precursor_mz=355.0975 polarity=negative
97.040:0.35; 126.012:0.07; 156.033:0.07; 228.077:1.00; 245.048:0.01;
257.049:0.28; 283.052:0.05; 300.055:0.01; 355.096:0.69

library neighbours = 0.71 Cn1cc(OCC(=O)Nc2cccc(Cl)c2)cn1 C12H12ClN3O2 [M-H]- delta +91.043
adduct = [M-H]-
formula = C18H17ClN4O2
rdbe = 12
smiles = CCc1nnc(CNc2ccccc2C(=O)Nc2ccc(Cl)cc2)o1
instrument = Bruker timsTOF Pro 2
collision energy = 20 eV
ccs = 183.2
